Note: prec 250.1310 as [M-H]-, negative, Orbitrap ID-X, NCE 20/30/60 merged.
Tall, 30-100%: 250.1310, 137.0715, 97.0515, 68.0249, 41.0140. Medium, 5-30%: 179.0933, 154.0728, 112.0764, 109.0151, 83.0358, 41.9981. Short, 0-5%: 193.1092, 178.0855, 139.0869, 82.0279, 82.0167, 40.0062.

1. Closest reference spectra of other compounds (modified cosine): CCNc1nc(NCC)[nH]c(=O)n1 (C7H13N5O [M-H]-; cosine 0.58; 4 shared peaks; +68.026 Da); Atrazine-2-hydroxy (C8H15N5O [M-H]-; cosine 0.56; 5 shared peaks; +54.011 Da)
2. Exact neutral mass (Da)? 251.1382
3. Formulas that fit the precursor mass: C11H17N5O2 (+0.2 ppm), C11H25NOS2 (+2.1 ppm), C6H18ClN9 (+3.6 ppm), C8H18FN5O3 (-4.3 ppm)
4. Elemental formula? C11H17N5O2
5. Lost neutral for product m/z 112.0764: C5H6N4O
6. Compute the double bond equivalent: 6
7. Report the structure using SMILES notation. CNC(=O)Cn1cnc(NC(=O)CCC2CC2)n1
